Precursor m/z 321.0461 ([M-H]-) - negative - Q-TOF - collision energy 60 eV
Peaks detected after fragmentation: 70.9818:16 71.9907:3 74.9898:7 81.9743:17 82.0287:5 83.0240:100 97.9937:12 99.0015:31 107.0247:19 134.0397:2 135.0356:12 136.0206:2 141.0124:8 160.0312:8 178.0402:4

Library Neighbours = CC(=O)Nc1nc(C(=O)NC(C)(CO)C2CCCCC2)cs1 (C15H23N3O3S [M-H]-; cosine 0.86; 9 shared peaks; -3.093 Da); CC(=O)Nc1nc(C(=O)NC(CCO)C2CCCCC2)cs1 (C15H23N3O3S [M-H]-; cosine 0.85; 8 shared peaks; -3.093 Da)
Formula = C13H11FN4O3S
Groups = amide; benzene ring; thiazole; aryl fluoride
Smiles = CC(=O)Nc1nc(C(=O)Nc2ccc(F)c(C(N)=O)c2)cs1
